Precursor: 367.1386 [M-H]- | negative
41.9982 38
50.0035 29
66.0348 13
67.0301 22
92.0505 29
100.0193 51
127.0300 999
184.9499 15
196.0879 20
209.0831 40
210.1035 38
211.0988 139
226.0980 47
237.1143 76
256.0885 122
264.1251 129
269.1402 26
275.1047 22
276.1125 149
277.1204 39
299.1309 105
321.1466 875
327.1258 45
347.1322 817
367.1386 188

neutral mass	368.1460
candidate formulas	C17H19F3N4O2 (-0.4 ppm), C13H25ClN4O6 (-1.0 ppm), C21H27Cl2F (-4.1 ppm); 44 CHNOPSFCl formulas within 5 ppm
formula	C17H19F3N4O2
precursor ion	C17H18F3N4O2-
smiles	CN1CC=C(CNC(=O)c2ccc3c(c2)[nH]c(=O)n3CC(F)(F)F)CC1
instrument	Orbitrap ID-X, MSn scans merged into one pseudo-MS2
collision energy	stepped or merged NCE 20/30/40/60
